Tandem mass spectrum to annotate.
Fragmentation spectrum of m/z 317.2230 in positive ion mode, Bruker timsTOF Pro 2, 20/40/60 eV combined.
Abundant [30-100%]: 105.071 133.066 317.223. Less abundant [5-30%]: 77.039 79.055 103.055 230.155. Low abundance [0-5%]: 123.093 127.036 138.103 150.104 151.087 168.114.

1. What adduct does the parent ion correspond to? [M+H]+
2. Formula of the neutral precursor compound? C19H28N2O2
3. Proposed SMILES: Cc1cccc(C(=O)N2CCCC(N3CCOCC3)CC2)c1C
